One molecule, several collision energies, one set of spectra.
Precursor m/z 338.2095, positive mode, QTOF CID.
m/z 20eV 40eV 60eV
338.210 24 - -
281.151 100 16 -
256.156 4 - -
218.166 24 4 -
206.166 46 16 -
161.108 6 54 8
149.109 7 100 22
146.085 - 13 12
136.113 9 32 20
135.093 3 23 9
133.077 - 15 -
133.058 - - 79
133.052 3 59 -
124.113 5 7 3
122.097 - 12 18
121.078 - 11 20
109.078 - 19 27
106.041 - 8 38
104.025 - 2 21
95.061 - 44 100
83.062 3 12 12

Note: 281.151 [C15H17N6+] is the top peak at low CE, replaced by 95.061 [C5H7N2+] once the energy is high.
Question: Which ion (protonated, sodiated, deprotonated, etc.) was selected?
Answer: [M+H]+
Question: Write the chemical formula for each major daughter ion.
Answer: 281.151 C15H17N6+; 218.166 C13H20N3+; 206.166 C12H20N3+; 161.108 C10H13N2+; 149.109 C9H13N2+; 146.085 C9H10N2+; 136.113 C9H14N+; 135.093 C8H11N2+
Question: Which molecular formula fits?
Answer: C18H23N7
Question: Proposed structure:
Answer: Cn1nccc1C1C(CNc2cnc(C#N)cn2)CCCN1C1CC1
